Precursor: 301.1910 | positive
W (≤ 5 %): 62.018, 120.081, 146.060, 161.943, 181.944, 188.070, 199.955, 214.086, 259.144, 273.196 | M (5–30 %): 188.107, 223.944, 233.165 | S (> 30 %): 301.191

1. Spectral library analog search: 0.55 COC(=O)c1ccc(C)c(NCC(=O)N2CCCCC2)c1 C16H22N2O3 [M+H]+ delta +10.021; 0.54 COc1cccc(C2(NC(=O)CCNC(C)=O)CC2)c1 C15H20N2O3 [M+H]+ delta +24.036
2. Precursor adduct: [M+H]+
3. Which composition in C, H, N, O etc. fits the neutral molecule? C18H24N2O2
4. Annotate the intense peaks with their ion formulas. 233.165 C14H21N2O+; 214.086 C13H12NO2+; 188.107 C12H14NO+
5. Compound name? 1-CYCLOPROPANECARBONYL-N-(3-METHYLBUTYL)-2,3-DIHYDRO-1H-INDOLE-4-CARBOXAMIDE
6. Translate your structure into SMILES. CC(C)CCNC(=O)c1cccc2c1CCN2C(=O)C1CC1
7. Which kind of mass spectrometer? Orbitrap ID-X
8. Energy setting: NCE 20%
